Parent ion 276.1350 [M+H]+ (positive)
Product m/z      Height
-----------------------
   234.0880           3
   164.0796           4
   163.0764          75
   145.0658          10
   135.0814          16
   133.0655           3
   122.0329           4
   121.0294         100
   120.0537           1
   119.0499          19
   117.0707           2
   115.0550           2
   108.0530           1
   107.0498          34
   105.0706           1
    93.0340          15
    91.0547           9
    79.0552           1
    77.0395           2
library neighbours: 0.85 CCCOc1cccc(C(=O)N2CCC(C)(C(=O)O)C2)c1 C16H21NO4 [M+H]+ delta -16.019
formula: C14H17N3O3
rdbe: 8
smiles: CCCOc1ccccc1C(=O)Nc1nonc1CC
instrument: Bruker timsTOF Pro 2
collision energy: stepped 20/40/60 eV
ccs: 158.2
